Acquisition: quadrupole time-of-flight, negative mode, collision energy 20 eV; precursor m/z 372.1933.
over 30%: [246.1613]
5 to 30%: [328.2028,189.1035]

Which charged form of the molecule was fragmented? [M-H]-
Deduce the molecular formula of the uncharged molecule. C20H27N3O4
Major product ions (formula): 328.2028 C19H26N3O2-, 246.1613 C14H20N3O-, 189.1035 C11H13N2O-
Determine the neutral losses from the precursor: CO2 (carbon dioxide) to 328.2028
Inferred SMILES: O=C(CN1CCCCCC1)Nc1cccc(NC(=O)C2(C(=O)O)CCC2)c1
